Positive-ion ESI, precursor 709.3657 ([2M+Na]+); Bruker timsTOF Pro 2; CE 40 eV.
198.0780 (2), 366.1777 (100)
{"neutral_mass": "343.1896", "formula": "C19H25N3O3"}
